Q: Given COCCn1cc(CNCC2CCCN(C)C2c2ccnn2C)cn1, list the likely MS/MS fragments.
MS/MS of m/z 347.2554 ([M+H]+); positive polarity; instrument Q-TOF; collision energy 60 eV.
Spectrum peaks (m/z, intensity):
Masse 80.0502 Int. 6.9
Masse 81.0452 Int. 58.8
Masse 83.0609 Int. 7.4
Masse 84.0812 Int. 5.1
Masse 93.0575 Int. 3.4
Masse 94.0657 Int. 2.9
Masse 95.0609 Int. 48.1
Masse 98.0970 Int. 7.1
Masse 107.0611 Int. 14.7
Masse 108.0814 Int. 2.4
Masse 109.0771 Int. 10.4
Masse 121.0768 Int. 9.5
Masse 127.0875 Int. 2.8
Masse 133.0762 Int. 7.5
Masse 139.0872 Int. 100.0
Masse 149.1082 Int. 26.9
Ion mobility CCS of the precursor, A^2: 177.7
